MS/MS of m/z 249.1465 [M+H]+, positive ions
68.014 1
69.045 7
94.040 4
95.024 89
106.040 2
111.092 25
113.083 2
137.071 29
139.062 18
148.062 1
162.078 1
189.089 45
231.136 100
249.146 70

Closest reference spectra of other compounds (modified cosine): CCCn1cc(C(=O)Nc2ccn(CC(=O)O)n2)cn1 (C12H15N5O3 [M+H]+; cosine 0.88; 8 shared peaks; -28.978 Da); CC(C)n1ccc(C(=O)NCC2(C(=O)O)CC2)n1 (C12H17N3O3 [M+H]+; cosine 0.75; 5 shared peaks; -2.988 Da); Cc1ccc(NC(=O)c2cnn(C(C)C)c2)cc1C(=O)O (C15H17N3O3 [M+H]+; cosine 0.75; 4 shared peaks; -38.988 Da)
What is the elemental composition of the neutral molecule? C11H16N6O
Product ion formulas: 231.136 C11H15N6+, 189.089 C8H9N6+, 139.062 C5H7N4O+, 137.071 C7H9N2O+, 111.092 C6H11N2+, 95.024 C4H3N2O+, 94.040 C4H4N3+, 69.045 C3H5N2+
Elucidated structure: CCCn1cc(C(=O)Nc2nc(C)n(C)n2)cn1
Instrument: Bruker timsTOF Pro 2
Which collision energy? stepped 20/40/60 eV
Collision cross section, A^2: 161.4
